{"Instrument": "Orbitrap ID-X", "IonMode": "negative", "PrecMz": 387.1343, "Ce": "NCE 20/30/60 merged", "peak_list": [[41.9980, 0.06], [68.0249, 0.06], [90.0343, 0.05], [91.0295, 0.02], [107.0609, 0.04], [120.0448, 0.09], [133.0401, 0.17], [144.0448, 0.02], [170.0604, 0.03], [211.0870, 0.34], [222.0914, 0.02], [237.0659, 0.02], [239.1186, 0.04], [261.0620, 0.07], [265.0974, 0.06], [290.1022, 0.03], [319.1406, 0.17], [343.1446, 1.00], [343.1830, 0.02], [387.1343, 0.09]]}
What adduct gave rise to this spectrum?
[M-H]-
Which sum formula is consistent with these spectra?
C23H20N2O4
Connectivity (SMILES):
O=C(CCc1ccccc1)Nc1cccc(NC(=O)c2ccccc2C(=O)O)c1
